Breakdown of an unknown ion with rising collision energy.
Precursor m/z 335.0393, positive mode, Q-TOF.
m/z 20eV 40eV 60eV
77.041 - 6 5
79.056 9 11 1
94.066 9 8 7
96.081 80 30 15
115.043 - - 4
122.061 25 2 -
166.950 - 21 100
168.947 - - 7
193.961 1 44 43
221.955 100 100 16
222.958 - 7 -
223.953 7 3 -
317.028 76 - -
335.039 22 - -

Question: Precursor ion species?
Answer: [M+H]+
Question: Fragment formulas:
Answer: 317.028 C15H14BrN2O+, 221.955 C9H5BrNO+, 193.961 C8H5BrN+, 122.061 C7H8NO+, 96.081 C6H10N+, 79.056 C6H7+
Question: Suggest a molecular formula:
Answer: C15H15BrN2O2
Question: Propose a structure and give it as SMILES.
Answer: O=C(c1cc2c(Br)cccc2[nH]1)N1CC(O)C2(CC2)C1
